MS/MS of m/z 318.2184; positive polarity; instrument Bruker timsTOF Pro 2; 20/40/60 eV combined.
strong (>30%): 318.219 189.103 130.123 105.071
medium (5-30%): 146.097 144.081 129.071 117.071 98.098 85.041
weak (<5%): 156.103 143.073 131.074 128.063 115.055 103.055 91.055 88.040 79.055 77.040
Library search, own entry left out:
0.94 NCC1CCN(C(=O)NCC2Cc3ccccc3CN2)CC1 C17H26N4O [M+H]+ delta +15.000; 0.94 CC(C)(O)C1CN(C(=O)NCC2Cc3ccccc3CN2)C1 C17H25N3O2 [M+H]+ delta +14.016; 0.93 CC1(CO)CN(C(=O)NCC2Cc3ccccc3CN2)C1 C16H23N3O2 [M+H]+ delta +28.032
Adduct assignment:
[M+H]+
Which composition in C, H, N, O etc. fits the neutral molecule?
C18H27N3O2
2D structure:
COC1(C)CCN(C(=O)NCC2Cc3ccccc3CN2)CC1
